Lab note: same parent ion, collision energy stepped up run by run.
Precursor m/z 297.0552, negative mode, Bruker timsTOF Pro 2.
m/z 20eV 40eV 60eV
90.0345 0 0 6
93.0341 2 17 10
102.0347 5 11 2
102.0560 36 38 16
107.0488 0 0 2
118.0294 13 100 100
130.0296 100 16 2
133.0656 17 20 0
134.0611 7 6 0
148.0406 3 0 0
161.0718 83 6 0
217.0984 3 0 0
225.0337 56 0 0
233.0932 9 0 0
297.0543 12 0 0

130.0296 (C8H4NO-) dominates at low energy and 118.0294 (C7H4NO-) at high energy.
ADDUCT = [M-H]-
FORMULA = C12H14N2O5S
SMILES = c1(CS(=O)(=O)N(C)CCC(=O)O)noc2ccccc12
